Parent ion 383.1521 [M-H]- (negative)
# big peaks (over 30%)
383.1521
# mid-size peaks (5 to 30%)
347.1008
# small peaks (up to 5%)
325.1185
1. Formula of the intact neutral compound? C20H21FN4O3
2. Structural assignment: COc1cc(F)ccc1N1CCN(C(=O)c2ccc3[nH]c(=O)n(C)c3c2)CC1
3. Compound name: 6-[4-(4-fluoro-2-methoxyphenyl)piperazine-1-carbonyl]-1-methyl-2,3-dihydro-1H-1,3-benzodiazol-2-one
4. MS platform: Orbitrap ID-X
5. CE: NCE 20%
